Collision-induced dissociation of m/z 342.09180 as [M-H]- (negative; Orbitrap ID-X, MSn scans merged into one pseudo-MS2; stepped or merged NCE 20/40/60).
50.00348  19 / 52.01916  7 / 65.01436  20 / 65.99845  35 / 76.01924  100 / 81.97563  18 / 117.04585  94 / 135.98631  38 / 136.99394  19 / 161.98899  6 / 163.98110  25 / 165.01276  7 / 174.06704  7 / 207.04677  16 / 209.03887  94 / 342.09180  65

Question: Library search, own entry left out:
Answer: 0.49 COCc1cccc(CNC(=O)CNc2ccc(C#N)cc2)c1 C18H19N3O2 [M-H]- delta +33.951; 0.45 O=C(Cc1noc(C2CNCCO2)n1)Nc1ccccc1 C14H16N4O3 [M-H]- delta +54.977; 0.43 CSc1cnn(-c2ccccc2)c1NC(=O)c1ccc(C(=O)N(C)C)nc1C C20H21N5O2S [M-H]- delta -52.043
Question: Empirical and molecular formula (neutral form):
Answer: C17H17N3O3S
Question: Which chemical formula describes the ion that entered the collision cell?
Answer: C17H16N3O3S-
Question: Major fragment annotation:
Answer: 165.01276 C7H5N2OS-, 163.98110 C7H2NO2S-, 52.01916 C3H2N-
Question: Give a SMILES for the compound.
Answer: Cc1c(C(=O)N(C)C)sc2[nH]c(=O)n(Cc3ccccc3)c(=O)c12
